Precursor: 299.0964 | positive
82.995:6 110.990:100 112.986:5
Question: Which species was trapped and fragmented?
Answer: [M+H]+
Question: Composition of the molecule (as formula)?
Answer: C15H14N4OS
Question: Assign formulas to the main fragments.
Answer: 110.990 C5H3OS+, 82.995 C4H3S+
Question: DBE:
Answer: 11
Question: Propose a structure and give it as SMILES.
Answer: N#Cc1ccnc(N2CCN(C(=O)c3ccsc3)CC2)c1
Question: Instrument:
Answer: Bruker timsTOF Pro 2
Question: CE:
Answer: 40 eV
Question: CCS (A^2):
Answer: 167.2
